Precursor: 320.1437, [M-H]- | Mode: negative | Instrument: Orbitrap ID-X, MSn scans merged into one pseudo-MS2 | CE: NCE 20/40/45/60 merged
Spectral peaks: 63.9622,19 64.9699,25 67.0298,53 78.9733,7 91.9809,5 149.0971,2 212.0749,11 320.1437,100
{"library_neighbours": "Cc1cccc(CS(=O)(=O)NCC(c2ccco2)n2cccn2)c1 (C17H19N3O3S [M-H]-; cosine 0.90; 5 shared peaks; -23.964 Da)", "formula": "C16H23N3O2S", "precursor_ion": "C16H22N3O2S-", "fragments": "67.0298 C3H3N2-; 64.9699 HO2S-; 63.9622 O2S-", "smiles": "Cc1cc(C)c(C)c(S(=O)(=O)NCCCn2ccnc2)c1C"}
